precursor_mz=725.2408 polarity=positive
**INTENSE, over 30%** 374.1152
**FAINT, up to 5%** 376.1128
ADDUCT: [2M+Na]+
FORMULA: C16H21N3O4S
INSTRUMENT: Bruker timsTOF Pro 2
COLLISION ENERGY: 20 eV
CCS: 257.8
